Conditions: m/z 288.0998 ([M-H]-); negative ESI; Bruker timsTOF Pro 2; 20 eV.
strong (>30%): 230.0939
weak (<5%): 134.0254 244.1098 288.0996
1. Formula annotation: C14H15N3O4
2. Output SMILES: Cc1cc(C(=O)Nc2cccc(OCC(=O)O)c2)n(C)n1
3. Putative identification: 2-[3-(1,3-dimethyl-1H-pyrazole-5-amido)phenoxy]acetic acid
